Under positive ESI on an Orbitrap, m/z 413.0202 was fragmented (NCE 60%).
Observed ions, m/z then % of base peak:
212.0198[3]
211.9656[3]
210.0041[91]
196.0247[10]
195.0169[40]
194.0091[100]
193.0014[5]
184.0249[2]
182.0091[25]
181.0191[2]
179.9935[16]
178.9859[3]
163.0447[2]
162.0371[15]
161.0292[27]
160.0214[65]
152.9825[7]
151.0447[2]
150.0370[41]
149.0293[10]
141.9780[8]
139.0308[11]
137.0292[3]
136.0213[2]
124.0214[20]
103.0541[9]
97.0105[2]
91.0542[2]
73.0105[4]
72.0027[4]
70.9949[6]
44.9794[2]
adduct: [M+H]+
formula: C17H17ClN2O2S3
smiles: Cc1csc(-c2cc(S(=O)(=O)NCCc3ccc(Cl)cc3)c(C)s2)n1
